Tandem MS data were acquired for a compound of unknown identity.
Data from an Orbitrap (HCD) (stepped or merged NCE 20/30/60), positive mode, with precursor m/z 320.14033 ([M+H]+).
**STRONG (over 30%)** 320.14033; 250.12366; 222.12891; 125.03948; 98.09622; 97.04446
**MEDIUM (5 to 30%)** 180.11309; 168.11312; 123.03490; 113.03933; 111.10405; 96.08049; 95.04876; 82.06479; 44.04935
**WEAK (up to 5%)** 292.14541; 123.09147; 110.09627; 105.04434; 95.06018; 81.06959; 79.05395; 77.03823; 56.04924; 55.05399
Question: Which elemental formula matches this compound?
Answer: C16H18FN3O3
Question: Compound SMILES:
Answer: c1cccc(OCC(=O)N2CCCCCC2c2ncon2)c1F
